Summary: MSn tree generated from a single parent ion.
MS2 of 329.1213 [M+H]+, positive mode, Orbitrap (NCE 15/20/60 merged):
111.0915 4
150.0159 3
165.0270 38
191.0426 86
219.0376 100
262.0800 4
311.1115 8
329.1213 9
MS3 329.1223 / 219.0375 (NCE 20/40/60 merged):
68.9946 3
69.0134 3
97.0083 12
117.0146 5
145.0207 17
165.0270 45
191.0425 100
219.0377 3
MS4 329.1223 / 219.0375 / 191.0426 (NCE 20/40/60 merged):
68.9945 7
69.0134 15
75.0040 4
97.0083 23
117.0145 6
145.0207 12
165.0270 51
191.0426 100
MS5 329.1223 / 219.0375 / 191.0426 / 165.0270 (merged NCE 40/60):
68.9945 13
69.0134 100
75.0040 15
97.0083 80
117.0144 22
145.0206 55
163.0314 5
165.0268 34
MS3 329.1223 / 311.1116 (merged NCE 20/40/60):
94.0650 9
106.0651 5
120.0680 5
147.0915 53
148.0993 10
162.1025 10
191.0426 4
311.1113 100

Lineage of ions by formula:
C14H16F3N4O2+, minus C6H10N2 gives C8H6F3N2O2+, minus CO gives C7H6F3N2O+, minus C2H2 gives C5H4F3N2O+
C14H16F3N4O2+, minus H2O gives C14H14F3N4O+
1. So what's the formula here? C14H15F3N4O2
2. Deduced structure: CC(C(=O)NCCn1cccc1)n1nc(C(F)(F)F)ccc1=O
